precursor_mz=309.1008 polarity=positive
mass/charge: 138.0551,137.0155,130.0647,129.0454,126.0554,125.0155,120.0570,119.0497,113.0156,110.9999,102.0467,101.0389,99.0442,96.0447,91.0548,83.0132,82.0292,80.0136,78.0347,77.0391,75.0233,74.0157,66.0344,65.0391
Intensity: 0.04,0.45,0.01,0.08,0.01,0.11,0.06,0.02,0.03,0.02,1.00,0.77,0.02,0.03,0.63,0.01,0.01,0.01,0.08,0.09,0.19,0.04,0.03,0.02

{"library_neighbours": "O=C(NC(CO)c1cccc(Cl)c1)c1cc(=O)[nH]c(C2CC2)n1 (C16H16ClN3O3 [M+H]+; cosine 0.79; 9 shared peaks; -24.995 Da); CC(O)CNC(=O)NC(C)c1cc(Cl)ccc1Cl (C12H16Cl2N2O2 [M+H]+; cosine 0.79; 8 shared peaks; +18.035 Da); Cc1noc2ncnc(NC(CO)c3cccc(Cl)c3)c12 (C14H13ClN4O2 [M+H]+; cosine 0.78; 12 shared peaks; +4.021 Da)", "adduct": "[M+H]+", "candidate_formulas": "C15H17ClN2O3 (+2.4 ppm), C13H22ClO4P (-2.9 ppm), C10H17ClF4N2O2 (+6.7 ppm); 56 CHNOPSFCl formulas within 10 ppm", "formula": "C15H17ClN2O3", "fragments": "137.0155 C8H6Cl+; 125.0155 C7H6Cl+; 102.0467 C8H6+; 101.0389 C8H5+; 91.0548 C7H7+; 78.0347 C5H4N+; 77.0391 C6H5+; 75.0233 C6H3+", "smiles": "OCC(NCc1noc2c1COCC2)c1cccc(Cl)c1", "instrument": "Bruker timsTOF Pro 2", "collision_energy": "60 eV", "ccs": "175.1"}
